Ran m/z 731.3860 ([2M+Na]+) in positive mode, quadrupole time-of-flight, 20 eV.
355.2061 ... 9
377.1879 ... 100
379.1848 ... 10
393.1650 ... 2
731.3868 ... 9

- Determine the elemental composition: C18H30N2O3S
